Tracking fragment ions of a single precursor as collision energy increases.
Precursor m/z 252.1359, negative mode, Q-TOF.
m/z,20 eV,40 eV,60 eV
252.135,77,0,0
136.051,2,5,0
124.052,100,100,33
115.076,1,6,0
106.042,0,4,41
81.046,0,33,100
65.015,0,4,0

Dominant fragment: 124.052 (C5H6N3O-) at low energy, 81.046 (C4H5N2-) at high energy.
adduct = [M-H]-
fragments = 124.052 C5H6N3O-; 106.042 C5H4N3-; 81.046 C4H5N2-
formula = C12H19N3O3
smiles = OC(=O)C(CC)(CC)CNC(=O)c1cc(C)[nH]n1
